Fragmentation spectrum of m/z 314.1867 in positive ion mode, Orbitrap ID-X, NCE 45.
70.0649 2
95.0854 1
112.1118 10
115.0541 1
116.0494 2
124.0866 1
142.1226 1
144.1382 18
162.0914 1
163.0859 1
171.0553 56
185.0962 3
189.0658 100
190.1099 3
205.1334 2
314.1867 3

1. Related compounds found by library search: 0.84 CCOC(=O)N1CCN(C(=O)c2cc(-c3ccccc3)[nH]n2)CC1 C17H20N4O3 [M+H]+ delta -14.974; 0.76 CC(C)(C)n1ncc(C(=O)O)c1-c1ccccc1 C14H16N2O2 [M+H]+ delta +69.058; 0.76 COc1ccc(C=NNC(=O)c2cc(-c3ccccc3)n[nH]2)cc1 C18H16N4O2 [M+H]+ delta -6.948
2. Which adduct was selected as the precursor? [M+H]+
3. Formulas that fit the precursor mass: C18H23N3O2 (+1.3 ppm), C12H29Cl2N5 (-1.8 ppm), C15H24FN3O3 (-2.4 ppm), C15H27ClF3N (+3.2 ppm), C13H24ClN7 (+4.0 ppm); 14 CHNOPSFCl formulas within 5 ppm
4. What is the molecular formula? C18H23N3O2
5. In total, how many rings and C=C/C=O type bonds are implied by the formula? 9
6. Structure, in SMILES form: COCCC1CCN(C(=O)c2cc(-c3ccccc3)n[nH]2)CC1
7. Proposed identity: 4-(2-METHOXYETHYL)-1-(3-PHENYL-1H-PYRAZOLE-5-CARBONYL)PIPERIDINE
